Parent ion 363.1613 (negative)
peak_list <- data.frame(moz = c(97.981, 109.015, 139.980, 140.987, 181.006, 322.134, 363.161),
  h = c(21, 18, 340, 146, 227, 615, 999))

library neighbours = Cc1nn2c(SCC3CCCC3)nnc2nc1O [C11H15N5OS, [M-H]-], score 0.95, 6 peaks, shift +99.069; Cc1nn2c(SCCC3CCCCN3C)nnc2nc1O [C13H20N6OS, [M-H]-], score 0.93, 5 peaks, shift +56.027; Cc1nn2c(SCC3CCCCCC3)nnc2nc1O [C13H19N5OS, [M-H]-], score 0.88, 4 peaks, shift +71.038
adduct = [M-H]-
formula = C16H24N6O2S
precursor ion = C16H23N6O2S-
smiles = Cc1nn2c(SCC3CCN(C(=O)C(C)(C)C)CC3)nnc2nc1O
instrument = Bruker timsTOF Pro 2
collision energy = stepped 20/40/60 eV
ccs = 195.0
